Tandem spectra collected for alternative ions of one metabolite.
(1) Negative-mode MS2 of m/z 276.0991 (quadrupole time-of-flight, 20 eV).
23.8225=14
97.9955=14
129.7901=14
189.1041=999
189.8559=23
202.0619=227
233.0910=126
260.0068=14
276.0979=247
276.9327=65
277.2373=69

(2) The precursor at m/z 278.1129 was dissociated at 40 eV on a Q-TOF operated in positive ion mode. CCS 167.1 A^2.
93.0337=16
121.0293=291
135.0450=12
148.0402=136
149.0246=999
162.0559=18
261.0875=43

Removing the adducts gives 277.1064 from 276.0991 as [M-H]-, 277.1056 from 278.1129 as [M+H]+.
formula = C13H15N3O4
fragments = from the [M-H]- precursor, 233.0910 C12H13N2O3-; 202.0619 C10H8N3O2-; 189.1041 C11H13N2O-
name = 3-[(1-carbamoylpyrrolidin-3-yl)carbamoyl]benzoic acid
smiles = NC(=O)N1CCC(NC(=O)c2cccc(C(=O)O)c2)C1
